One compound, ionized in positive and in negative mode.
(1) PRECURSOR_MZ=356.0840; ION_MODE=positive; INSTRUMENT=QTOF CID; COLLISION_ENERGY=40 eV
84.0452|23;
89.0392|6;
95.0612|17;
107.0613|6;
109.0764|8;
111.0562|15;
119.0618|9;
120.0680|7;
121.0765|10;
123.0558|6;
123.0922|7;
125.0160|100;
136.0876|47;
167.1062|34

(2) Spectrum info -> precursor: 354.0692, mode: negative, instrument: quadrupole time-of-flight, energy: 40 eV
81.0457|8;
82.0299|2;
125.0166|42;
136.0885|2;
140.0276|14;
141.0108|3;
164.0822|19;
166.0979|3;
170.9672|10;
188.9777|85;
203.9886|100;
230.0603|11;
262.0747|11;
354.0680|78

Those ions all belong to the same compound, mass 355.0767 from 356.0840 as [M+H]+; 355.0765 from 354.0692 as [M-H]-.
- What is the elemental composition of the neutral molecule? C15H18ClN3O3S
- Formula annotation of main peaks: from the [M-H]- precursor, 230.0603 C8H12N3O3S-; 203.9886 C7H7ClNO2S-; 188.9777 C7H6ClO2S-; 164.0822 C8H10N3O-; 125.0166 C7H6Cl-
- Structural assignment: Cc1ccc(Cl)cc1S(=O)(=O)NC1CCOC1c1cnn(C)c1
